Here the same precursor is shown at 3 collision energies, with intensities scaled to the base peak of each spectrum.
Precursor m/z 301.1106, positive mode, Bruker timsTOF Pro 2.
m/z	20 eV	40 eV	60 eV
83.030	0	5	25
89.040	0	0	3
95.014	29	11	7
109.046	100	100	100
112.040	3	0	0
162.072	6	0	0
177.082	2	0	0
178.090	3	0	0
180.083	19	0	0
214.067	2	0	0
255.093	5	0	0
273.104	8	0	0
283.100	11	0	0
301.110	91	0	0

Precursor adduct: [M+H]+. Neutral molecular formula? C15H13FN4O2. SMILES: c1(C(=O)Nc2nnn(Cc3ccccc3F)c2C)ccoc1.
